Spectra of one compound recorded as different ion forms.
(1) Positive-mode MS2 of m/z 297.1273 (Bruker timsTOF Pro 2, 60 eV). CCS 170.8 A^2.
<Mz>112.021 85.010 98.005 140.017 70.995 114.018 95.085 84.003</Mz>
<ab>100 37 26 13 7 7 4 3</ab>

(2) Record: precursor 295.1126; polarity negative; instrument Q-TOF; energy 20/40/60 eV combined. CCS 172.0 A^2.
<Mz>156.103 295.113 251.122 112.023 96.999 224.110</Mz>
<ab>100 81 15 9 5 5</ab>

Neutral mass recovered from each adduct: 296.1200 from 297.1273 as [M+H]+; 296.1199 from 295.1126 as [M-H]-.
- What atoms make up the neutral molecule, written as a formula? C14H20N2O3S
- Which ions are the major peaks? from the [M+H]+ precursor, 140.017 C6H6NOS+, 114.018 C4H4NO3+, 112.021 C5H6NS+, 98.005 C4H4NS+, 95.085 C7H11+
- Annotation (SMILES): C(=O)(CCc1cscn1)NC1(C(=O)O)CCC(C)CC1
